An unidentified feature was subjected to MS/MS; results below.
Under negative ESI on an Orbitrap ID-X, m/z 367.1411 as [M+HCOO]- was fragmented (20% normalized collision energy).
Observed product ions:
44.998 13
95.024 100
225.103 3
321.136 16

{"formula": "C18H18N4O2", "smiles": "N#Cc1ccc(C(=O)NC2CCC(Oc3ncccn3)CC2)cc1"}
